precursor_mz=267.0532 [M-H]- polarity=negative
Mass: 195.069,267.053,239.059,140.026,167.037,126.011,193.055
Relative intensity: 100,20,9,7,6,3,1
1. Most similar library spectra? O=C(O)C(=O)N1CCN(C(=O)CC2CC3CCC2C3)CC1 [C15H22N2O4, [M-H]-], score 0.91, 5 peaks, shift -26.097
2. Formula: C12H13ClN2O3
3. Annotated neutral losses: CO (carbon monoxide) to 239.059
4. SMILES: O=C(O)C(=O)NC1CCN(c2ccccc2Cl)C1
5. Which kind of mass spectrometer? Bruker timsTOF Pro 2
6. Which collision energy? 20/40/60 eV combined
7. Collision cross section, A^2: 169.1
